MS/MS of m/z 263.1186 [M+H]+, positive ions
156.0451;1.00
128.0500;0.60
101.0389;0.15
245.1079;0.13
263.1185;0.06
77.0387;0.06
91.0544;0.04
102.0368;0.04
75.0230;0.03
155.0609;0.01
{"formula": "C17H14N2O", "precursor_ion": "C17H15N2O+", "fragments": "245.1079 C17H13N2+; 156.0451 C10H6NO+; 128.0500 C9H6N+; 91.0544 C7H7+; 77.0387 C6H5+", "rdbe": "12", "groups": "amide; benzene ring; pyridine", "smiles": "Cc1ccc(NC(=O)c2cccc3cccnc23)cc1", "name": "N-(4-methylphenyl)quinoline-8-carboxamide", "instrument": "Bruker timsTOF Pro 2", "collision_energy": "20/40/60 eV combined", "ccs": "161.0"}
